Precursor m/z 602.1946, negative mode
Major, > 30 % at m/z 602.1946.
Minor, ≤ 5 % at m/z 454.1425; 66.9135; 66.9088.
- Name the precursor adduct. [M-H]-
- Molecule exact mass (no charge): 603.2039
- What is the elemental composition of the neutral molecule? C32H33N3O7S
- Precursor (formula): C32H32N3O7S-
- Class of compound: Organoheterocyclic compounds > Quinolines and derivatives > Pyrroloquinolines
- Inferred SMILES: CCOc1c2c(c(OCC)c3ncccc13)CN(c1ccc(CS(=O)(=O)NC(=O)Cc3ccccc3OC)cc1C)C2=O
- Instrument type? Orbitrap ID-X
- Which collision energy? NCE 20
